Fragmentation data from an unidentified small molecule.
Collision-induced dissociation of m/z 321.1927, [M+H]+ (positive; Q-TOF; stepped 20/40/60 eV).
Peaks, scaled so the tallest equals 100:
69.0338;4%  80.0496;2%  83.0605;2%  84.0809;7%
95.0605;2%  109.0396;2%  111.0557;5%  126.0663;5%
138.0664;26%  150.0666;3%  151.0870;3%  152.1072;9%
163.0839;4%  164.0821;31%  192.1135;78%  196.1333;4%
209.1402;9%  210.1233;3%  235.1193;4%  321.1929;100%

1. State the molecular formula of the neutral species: C16H24N4O3
2. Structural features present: amide; aniline nitrogen; piperidine
3. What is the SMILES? CC1OCCC1C(=O)NC1CCCN(c2nccn(C)c2=O)C1
